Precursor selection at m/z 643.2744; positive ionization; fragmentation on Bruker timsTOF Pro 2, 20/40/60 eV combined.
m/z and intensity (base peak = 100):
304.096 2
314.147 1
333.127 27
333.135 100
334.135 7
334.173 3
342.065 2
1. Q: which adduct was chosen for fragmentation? [2M+Na]+
2. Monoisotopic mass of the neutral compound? 310.1430
3. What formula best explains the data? C17H18N4O2
